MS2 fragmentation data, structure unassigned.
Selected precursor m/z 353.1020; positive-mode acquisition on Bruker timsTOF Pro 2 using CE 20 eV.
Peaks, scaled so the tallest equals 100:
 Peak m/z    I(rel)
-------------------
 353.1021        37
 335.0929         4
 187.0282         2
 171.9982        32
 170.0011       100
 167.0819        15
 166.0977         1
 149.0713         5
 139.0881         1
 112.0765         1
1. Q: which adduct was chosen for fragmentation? [M+H]+
2. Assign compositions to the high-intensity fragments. 335.0929 C15H16ClN4O3+, 170.0011 C7H5ClNO2+, 167.0819 C8H11N2O2+, 149.0713 C8H9N2O+
3. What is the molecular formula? C15H17ClN4O4
4. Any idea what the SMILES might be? COc1ncc(C(=O)NC2COCC2Oc2cnn(C)c2)cc1Cl
